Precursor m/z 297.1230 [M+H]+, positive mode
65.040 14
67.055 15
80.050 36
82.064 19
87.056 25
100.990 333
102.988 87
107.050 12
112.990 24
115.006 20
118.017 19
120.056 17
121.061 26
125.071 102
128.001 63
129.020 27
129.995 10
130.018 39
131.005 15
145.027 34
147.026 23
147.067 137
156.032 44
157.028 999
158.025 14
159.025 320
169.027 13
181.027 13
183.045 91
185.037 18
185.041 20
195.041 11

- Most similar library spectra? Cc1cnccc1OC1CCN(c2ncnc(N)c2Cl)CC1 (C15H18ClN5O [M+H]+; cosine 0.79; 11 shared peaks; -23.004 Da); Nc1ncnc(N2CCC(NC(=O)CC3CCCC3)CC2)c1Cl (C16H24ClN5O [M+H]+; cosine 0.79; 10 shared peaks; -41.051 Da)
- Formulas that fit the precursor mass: C14H20ClF3O (+0.8 ppm), C13H20F3O2P (+1.4 ppm), C12H17ClN6O (+1.6 ppm), C10H22ClN4O2P (-3.9 ppm); 35 CHNOPSFCl formulas within 10 ppm
- Elemental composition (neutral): C12H17ClN6O
- Formula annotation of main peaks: 183.045 C7H8ClN4+; 157.028 C5H6ClN4+; 156.032 C6H7ClN3+; 147.067 C7H7N4+; 130.018 C4H5ClN3+; 128.001 C4H3ClN3+; 125.071 C6H9N2O+; 80.050 C5H6N+
- Write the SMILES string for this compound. Nc1ncnc(N2CCC(N3CCNC3=O)CC2)c1Cl
- Instrument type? Bruker timsTOF Pro 2
- Collision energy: 60 eV
- Collision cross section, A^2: 161.2
